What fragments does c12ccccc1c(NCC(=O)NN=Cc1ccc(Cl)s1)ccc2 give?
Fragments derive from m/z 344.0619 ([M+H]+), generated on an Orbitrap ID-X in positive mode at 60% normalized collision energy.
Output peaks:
MZ: 156.081, 129.070, 143.073, 143.967, 184.076, 160.993, 128.062, 181.076
int: 100, 88, 27, 11, 11, 9, 7, 7
assignment: C11H10N+, C10H9+, C10H9N+, C5H3ClNS+, C12H10NO+, C5H6ClN2S+, C10H8+, C12H9N2+
